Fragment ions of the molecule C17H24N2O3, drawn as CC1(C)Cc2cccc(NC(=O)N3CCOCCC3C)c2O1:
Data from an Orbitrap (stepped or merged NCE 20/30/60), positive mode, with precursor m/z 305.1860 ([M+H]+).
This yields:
m/z & Relative intensity & Annotation \\
44.049 & 377 & C2H6N+ \\
55.054 & 61 & C4H7+ \\
62.060 & 33 &  \\
70.028 & 70 & C3H4NO+ \\
74.060 & 73 & C3H8NO+ \\
88.039 & 114 & C3H6NO2+ \\
88.075 & 59 & C4H10NO+ \\
116.107 & 999 & C6H14NO+ \\
142.086 & 49 & C7H12NO2+ \\
148.039 & 68 & C8H6NO2+ \\
305.187 & 86 & C17H25N2O3+ \\
